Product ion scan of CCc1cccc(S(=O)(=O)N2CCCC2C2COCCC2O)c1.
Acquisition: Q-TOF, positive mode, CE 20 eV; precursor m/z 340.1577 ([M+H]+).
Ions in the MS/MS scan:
mz = 105.070 intensity = 3
mz = 123.080 intensity = 5
mz = 134.095 intensity = 2
mz = 152.108 intensity = 4
mz = 153.115 intensity = 2
mz = 169.033 intensity = 10
mz = 198.059 intensity = 4
mz = 238.090 intensity = 100
mz = 280.141 intensity = 2
mz = 292.137 intensity = 6
mz = 322.148 intensity = 41
mz = 340.158 intensity = 9
CCS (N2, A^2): 175.1
